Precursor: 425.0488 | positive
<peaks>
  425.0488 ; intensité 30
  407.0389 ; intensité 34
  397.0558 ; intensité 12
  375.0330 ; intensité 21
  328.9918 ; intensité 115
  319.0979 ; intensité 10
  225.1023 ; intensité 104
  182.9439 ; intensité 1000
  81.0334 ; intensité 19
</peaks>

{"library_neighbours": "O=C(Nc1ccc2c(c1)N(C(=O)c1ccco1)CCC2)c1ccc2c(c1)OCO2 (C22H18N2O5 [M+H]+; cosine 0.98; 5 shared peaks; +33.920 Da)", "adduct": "[M+H]+", "formula": "C21H17BrN2O3", "smiles": "c1ccc(Br)c(C(=O)Nc2ccc3c(c2)N(C(=O)c2ccco2)CCC3)c1", "instrument": "Orbitrap ID-X", "collision_energy": "NCE 30"}
